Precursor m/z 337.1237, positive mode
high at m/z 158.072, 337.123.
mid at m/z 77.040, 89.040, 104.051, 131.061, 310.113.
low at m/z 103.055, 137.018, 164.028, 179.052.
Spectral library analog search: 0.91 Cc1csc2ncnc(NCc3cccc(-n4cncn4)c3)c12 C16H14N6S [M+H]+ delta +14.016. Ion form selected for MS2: [M+H]+. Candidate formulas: C17H16N6S (+2.1 ppm), C9H20N8O2S2 (+4.0 ppm), C14H20N6S2 (-7.9 ppm); 75 CHNOPSFCl formulas within 10 ppm. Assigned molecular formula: C17H16N6S. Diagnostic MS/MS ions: 77.040 = phenyl. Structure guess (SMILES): CCc1cc2c(NCc3cccc(-n4cncn4)c3)ncnc2s1. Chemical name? 6-ethyl-N-{[3-(1H-1,2,4-triazol-1-yl)phenyl]methyl}thieno[2,3-d]pyrimidin-4-amine. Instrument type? Bruker timsTOF Pro 2. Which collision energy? 20/40/60 eV combined. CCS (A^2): 185.6.
